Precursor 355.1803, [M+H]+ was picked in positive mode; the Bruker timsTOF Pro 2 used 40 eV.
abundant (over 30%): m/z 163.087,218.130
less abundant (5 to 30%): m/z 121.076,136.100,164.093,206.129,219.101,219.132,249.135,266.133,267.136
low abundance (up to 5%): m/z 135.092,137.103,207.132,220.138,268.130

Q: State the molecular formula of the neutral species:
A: C16H26N4O3S
Q: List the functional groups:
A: amide; thioether; imidazole
Q: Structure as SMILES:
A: CON(C)C(=O)C(CCSC)NC(=O)c1cnc2n1C(C)CCC2
